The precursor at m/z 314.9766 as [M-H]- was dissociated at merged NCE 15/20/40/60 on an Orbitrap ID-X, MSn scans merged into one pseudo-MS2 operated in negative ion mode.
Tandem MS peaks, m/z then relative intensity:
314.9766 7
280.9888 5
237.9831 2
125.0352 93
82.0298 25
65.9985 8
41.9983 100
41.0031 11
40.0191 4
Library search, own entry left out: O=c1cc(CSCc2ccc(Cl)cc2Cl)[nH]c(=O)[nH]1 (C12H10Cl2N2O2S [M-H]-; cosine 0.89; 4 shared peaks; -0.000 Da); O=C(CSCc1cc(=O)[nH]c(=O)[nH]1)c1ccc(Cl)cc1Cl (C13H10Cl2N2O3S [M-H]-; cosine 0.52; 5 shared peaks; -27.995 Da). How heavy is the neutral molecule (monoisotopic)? 315.9840. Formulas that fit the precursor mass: C12H10Cl2N2O2S (-0.4 ppm), C9H13ClO6S2 (-1.0 ppm), C10H12Cl2FO4P (+1.4 ppm), C12H6F2O6S (-4.6 ppm); 44 CHNOPSFCl formulas within 5 ppm. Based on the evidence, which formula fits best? C12H10Cl2N2O2S. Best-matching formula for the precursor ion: C12H9Cl2N2O2S-. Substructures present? thioether, benzene ring, pyrimidine, aryl chloride. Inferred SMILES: O=c1cc(CSCc2ccc(Cl)c(Cl)c2)[nH]c(=O)[nH]1.
